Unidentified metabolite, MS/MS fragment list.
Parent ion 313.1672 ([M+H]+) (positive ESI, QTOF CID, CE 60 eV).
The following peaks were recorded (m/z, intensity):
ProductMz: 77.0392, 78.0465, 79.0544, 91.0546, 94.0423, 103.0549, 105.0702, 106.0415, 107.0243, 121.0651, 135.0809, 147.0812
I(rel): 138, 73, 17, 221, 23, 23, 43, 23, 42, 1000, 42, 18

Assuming [M+H]+, subtracting the adduct gives 313.1672 - 1.0073 = 312.1599 Da for the neutral.
Of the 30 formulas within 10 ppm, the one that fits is C17H20N4O2 (+4.2 ppm, RDBE 10).
Which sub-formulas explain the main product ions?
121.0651 C8H9O+, loss of C9H12N4O
105.0702 C8H9+, loss of C9H12N4O2
91.0546 C7H7+, loss of C10H14N4O2; benzyl/tropylium
78.0465 C6H6+, loss of C11H15N4O2
77.0392 C6H5+, loss of C11H16N4O2; phenyl
In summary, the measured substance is COc1ccc(C(Nc2ncnc3onc(C)c23)C(C)C)cc1, of composition C17H20N4O2.
